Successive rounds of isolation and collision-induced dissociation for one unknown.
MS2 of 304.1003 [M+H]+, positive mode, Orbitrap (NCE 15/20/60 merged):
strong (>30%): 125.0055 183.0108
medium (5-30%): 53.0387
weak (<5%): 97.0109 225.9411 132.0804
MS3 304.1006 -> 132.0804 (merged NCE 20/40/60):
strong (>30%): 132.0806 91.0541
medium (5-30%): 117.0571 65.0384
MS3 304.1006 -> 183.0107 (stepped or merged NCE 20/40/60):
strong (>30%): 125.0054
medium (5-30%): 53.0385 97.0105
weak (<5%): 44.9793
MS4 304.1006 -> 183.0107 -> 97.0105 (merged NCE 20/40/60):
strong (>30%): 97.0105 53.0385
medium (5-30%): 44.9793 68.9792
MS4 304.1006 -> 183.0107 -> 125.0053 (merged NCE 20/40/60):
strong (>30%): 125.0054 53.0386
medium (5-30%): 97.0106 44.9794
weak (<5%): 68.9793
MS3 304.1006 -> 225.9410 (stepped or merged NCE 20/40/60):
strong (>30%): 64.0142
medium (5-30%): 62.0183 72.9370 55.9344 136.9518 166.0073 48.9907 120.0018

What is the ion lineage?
C16H18NO3S+ -(C7H8O3S)-> C9H10N+
C16H18NO3S+ -(C8H11N)-> C8H7O3S+ -(C3H2O3)-> C5H5S+
C16H18NO3S+ -(C8H11N)-> C8H7O3S+ -(C2H2O2)-> C6H5OS+
1. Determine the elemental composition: C16H17NO3S
2. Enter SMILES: CCN(C(=O)COC(=O)c1ccc(C)s1)c1ccccc1
